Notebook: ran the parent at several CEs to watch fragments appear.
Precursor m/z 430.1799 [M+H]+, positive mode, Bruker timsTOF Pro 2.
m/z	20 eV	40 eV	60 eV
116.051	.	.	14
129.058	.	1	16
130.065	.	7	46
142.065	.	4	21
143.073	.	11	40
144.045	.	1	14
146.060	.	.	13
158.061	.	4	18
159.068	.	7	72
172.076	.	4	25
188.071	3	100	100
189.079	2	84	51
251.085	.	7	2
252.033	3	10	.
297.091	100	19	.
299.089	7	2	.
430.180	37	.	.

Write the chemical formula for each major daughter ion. 189.079 C11H11NO2+, 188.071 C11H10NO2+, 172.076 C11H10NO+, 159.068 C10H9NO+, 158.061 C10H8NO+, 146.060 C9H8NO+, 144.045 C9H6NO+, 143.073 C10H9N+. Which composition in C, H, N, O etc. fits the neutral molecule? C22H27N3O4S. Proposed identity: N,N-dimethyl-4-(morpholin-4-yl)-3-(1,2,3,4-tetrahydroquinoline-1-carbonyl)benzene-1-sulfonamide. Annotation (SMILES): CN(C)S(=O)(=O)c1ccc(N2CCOCC2)c(C(=O)N2CCCc3ccccc32)c1.
